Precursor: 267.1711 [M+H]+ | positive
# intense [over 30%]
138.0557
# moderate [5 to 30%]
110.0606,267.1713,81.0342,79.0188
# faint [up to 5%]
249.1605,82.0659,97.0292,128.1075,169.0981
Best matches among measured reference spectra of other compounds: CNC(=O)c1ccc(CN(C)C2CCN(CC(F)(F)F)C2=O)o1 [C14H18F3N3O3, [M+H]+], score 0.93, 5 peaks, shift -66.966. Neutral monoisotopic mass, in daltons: 266.1630. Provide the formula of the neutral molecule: C14H22N2O3. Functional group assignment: amide; alcohol; tertiary amine; furan. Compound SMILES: CNC(=O)c1ccc(CN(C)C2CCCCC2O)o1. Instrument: Bruker timsTOF Pro 2. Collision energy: stepped 20/40/60 eV. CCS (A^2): 158.3.
